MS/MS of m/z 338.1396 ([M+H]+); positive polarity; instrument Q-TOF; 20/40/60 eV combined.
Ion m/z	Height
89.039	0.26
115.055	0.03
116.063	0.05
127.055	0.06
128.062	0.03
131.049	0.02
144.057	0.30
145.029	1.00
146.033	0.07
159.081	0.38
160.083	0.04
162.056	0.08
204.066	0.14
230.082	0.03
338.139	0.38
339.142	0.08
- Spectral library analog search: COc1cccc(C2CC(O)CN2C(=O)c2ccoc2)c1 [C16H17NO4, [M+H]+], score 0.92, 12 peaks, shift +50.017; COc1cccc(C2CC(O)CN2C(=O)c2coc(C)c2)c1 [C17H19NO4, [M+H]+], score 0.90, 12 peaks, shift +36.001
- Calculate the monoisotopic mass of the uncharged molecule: 337.1314
- So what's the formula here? C20H19NO4
- Structure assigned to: 1-(1-benzofuran-2-carbonyl)-5-(3-methoxyphenyl)pyrrolidin-3-ol
- Best-matching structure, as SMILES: COc1cccc(C2CC(O)CN2C(=O)c2cc3ccccc3o2)c1
